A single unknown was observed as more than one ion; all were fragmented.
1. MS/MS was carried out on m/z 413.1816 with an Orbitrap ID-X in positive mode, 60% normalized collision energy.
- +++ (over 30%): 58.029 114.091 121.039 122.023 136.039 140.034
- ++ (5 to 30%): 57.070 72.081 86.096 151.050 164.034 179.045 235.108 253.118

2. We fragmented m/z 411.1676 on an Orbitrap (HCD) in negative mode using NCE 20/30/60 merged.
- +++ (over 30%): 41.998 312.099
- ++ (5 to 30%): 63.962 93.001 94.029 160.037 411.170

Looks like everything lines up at 412.1743 from 413.1816 as [M+H]+, 412.1749 from 411.1676 as [M-H]- neutral.
Question: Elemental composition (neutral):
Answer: C21H24N4O5
Question: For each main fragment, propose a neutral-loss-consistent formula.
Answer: from the [M-H]- precursor, 312.099 C16H14N3O4-; 41.998 CNO-
Question: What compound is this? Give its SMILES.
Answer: CCC(C)NC(=O)Cn1cccc(-c2nc(-c3ccc(OC)c(OC)c3)no2)c1=O
Question: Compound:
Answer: N-(BUTAN-2-YL)-2-{3-[3-(3,4-DIMETHOXYPHENYL)-1,2,4-OXADIAZOL-5-YL]-2-OXO-1,2-DIHYDROPYRIDIN-1-YL}ACETAMIDE
